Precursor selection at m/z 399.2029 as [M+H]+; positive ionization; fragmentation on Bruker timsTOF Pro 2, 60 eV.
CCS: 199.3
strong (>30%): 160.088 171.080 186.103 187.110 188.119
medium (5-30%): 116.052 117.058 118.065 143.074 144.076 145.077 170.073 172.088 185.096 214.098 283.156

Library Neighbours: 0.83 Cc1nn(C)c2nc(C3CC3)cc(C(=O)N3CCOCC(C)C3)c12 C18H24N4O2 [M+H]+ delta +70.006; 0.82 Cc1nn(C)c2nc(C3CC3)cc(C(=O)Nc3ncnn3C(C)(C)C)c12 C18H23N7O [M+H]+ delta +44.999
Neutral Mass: 398.1954
Formula: C21H26N4O4
Rdbe: 11
Smiles: Cc1nn(C)c2nc(C3CC3)cc(C(=O)N3CC(C(=O)O)C(C4CCOC4)C3)c12
